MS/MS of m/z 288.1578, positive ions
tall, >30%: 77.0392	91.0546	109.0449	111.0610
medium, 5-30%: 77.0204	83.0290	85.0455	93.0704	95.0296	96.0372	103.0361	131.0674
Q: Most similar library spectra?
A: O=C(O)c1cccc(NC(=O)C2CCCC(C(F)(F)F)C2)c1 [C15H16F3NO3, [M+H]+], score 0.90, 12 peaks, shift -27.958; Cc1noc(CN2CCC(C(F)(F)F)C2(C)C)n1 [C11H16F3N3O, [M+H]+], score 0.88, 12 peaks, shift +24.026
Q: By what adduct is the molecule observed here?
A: [M+H-NH3]+
Q: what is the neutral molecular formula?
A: C15H23F3N2O
Q: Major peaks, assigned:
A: 131.0674 C7H9F2+, 111.0610 C7H8F+, 109.0449 C7H6F+, 95.0296 C6H4F+, 91.0546 C7H7+
Q: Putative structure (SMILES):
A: NC1CC2CC(C(=O)NCC3(C(F)(F)F)CCCC3)CC12
Q: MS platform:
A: Bruker timsTOF Pro 2
Q: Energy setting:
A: 60 eV
Q: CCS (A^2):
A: 175.0
